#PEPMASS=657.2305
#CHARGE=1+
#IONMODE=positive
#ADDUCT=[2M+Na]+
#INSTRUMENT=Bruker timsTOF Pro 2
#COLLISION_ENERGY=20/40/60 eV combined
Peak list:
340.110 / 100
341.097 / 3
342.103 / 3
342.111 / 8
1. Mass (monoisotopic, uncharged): 317.1198
2. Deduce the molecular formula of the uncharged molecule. C16H19N3O2S
